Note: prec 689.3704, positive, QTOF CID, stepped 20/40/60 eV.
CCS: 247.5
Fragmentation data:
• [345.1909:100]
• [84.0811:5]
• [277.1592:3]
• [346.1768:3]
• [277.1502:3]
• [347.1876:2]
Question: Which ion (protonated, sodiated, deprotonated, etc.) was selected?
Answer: [2M+H]+
Question: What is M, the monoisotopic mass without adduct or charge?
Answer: 344.1824
Question: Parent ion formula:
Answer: C32H47F6N8O2+
Question: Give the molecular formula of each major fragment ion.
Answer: 84.0811 C5H10N+
Question: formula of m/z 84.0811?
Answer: C5H10N+
Question: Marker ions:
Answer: 84.0811 = tetrahydropyridinium (piperidine type)
Question: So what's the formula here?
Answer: C16H23F3N4O
Question: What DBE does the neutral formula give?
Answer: 6
Question: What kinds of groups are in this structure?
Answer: urea; piperidine; imidazole; trifluoromethyl
Question: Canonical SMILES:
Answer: O=C(NC1CCC(C(F)(F)F)CC1)N1CCC(n2ccnc2)CC1
